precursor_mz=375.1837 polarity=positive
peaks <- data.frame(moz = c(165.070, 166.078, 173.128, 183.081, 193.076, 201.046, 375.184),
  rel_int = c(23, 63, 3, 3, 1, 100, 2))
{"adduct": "[M+H]+", "neutral_mass": "374.1761", "candidate_formulas": "C21H27ClN2O2 (+0.8 ppm), C14H27ClN8S (-1.0 ppm), C18H31Cl2F3 (+2.5 ppm), C13H31ClN4O4S (+2.6 ppm), C20H32Cl2O2 (-4.0 ppm); 40 CHNOPSFCl formulas within 5 ppm", "formula": "C21H27ClN2O2", "precursor_ion": "C21H28ClN2O2+", "class": "Benzenoids > Benzene and substituted derivatives > Diphenylmethanes", "smiles": "OCCOCCN1CCN(C(c2ccccc2)c2ccc(Cl)cc2)CC1", "name": "hydroxyzine", "instrument": "Orbitrap ID-X", "collision_energy": "merged NCE 20/30/60"}
